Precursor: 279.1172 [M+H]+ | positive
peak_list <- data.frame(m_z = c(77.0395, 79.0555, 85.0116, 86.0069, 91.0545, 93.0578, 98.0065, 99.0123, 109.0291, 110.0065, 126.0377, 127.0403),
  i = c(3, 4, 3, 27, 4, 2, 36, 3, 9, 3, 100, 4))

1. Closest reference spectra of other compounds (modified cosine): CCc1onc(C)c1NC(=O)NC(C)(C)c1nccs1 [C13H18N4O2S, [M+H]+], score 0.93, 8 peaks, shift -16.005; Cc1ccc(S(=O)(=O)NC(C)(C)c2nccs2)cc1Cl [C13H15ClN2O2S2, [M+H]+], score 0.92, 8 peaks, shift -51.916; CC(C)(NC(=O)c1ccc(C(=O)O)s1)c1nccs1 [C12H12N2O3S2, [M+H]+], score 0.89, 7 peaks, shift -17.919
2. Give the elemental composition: C14H18N2O2S
3. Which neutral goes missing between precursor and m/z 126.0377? C8H11NO2
4. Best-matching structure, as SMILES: CC(C)c1ccoc1C(=O)NC(C)(C)c1nccs1
5. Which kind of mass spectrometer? Bruker timsTOF Pro 2
6. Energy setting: 60 eV
7. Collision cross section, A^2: 166.3
